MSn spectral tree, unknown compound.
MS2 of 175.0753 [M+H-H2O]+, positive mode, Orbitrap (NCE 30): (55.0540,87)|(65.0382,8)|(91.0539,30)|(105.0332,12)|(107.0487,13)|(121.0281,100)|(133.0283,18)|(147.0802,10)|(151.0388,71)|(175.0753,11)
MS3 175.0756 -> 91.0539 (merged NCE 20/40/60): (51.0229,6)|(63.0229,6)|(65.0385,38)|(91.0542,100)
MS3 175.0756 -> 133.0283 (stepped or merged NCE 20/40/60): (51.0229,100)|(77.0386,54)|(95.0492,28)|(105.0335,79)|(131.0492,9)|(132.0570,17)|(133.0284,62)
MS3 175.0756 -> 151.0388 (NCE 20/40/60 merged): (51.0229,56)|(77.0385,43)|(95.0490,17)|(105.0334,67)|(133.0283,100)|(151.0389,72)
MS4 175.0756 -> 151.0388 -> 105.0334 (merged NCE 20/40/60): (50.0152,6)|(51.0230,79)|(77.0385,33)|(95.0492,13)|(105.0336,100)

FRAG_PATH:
C11H11O2+ -(C4H4O2)-> C7H7+
C11H11O2+ -(C3H6)-> C8H5O2+
Question: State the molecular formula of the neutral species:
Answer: C11H12O3
Question: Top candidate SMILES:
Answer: O=C(O)c1ccccc1OC1CCC1
Question: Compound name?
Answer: 2-cyclobutoxybenzoic acid
